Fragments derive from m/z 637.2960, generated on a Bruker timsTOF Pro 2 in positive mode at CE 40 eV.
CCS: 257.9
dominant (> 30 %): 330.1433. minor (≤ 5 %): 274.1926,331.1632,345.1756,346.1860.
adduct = [2M+Na]+
formula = C15H21N3O4
